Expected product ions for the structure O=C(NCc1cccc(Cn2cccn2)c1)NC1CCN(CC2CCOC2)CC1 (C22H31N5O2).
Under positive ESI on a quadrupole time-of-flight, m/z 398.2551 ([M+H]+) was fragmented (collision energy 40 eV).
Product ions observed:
96.080 24 C6H10N+
98.097 100 C6H12N+
105.071 9 C8H9+
127.088 9 C6H11N2O+
139.086 23 C7H11N2O+
165.105 11
166.120 12
168.139 12 C10H18NO+
171.089 12
211.144 46 C11H19N2O2+
297.169 10 C17H21N4O+
Ion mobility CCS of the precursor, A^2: 190.0
